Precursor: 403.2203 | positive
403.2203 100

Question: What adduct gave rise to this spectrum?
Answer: [M+Na]+
Question: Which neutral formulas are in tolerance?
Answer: C20H32N2O5 (-0.1 ppm), C15H33ClN6O3 (+2.1 ppm), C20H35ClF2O2 (+4.5 ppm); 22 CHNOPSFCl formulas within 5 ppm
Question: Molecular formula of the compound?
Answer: C20H32N2O5
Question: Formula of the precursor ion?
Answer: C20H32N2NaO5+
Question: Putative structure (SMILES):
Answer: CC1(C)CN(C(=O)COCC(=O)N2CC(C)(C)C3COCC32)C2COCC21
Question: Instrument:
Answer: Orbitrap ID-X
Question: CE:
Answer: NCE 20/60 merged
